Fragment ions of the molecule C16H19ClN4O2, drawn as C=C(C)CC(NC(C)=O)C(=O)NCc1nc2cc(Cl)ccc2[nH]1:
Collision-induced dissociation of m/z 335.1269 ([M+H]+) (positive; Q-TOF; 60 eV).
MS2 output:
165.022 Th, 100 / 84.081 Th, 46 / 138.011 Th, 17 / 111.000 Th, 6 / 153.021 Th, 4 / 67.055 Th, 4 / 129.046 Th, 3 / 192.033 Th, 3 / 94.065 Th, 3 / 95.049 Th, 3
